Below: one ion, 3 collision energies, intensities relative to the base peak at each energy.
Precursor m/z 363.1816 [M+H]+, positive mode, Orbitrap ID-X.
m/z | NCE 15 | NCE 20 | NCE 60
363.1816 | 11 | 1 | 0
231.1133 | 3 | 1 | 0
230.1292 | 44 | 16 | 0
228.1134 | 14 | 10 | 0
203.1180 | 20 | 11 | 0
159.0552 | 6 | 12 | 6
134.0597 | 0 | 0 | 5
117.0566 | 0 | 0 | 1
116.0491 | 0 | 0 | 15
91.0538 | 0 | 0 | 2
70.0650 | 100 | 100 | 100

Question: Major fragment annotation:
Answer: 230.1292 C13H16N3O+, 228.1134 C13H14N3O+, 203.1180 C12H15N2O+, 159.0552 C9H7N2O+, 116.0491 C8H6N+, 70.0650 C4H8N+
Question: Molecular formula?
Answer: C21H22N4O2
Question: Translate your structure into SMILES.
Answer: Cc1ccc(NC(=O)N2CCCC2c2nc(-c3ccccc3C)no2)cc1
